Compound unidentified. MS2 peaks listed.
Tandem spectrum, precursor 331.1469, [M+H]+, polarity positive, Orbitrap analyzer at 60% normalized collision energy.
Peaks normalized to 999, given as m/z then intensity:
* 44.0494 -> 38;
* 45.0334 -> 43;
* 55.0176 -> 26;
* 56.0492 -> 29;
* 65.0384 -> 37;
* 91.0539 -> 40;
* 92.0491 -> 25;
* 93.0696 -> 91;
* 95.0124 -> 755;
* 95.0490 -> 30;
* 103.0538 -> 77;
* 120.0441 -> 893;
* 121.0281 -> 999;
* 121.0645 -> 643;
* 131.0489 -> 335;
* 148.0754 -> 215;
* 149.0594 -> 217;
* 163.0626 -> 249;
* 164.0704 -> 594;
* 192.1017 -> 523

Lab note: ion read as [M+H]+, so M = 331.1469 - 1.0073 = 330.1396 Da.
Only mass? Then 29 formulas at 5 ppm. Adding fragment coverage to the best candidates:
C10H18N8O5 -1.2 ppm, 91%
C15H20F2N2O4 +1.5 ppm, 100%
C18H22N2O2S -1.7 ppm, 100%
C20H23ClO2 +2.9 ppm, 56%
Explained-intensity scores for C18H22N2O2S and C15H20F2N2O4 are indistinguishable; the molecular formula is C18H22N2O2S (-1.7 ppm, RDBE 9).
Consistent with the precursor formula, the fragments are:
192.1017 C11H14NO2+, loss of C7H9NS
164.0704 C9H10NO2+, loss of C9H13NS
121.0645 C8H9O+, loss of C10H14N2OS
121.0281 C7H5O2+, loss of C11H18N2S
120.0441 C7H6NO+, loss of C11H17NOS
Which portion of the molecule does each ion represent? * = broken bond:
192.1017 *CCNC(=O)c1ccccc1OCC
164.0704 *NC(=O)c1ccccc1OCC
121.0645 *c1ccccc1OCC
121.0281 *Oc1ccccc1C(*)=O
Everything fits CCOc1ccccc1C(=O)NCCN1CCc2sccc2C1, a C18H22N2O2S molecule.
